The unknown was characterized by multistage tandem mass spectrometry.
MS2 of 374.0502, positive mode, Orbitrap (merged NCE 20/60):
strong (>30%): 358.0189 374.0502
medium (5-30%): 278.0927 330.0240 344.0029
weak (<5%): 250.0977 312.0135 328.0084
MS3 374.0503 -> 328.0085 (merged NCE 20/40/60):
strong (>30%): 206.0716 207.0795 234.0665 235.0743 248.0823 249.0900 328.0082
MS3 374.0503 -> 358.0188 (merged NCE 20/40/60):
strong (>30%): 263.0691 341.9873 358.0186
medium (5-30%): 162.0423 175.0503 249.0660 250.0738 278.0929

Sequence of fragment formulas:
C17H17BrN3O2+ -(C2H6O)-> C15H11BrN3O+
C17H17BrN3O2+ -(CH4)-> C16H13BrN3O2+
ADDUCT	[M+H]+
FORMULA	C17H16BrN3O2
SMILES	COc1cc2ncnc(N(C)c3cccc(Br)c3)c2cc1OC
NAME	EBE-A22
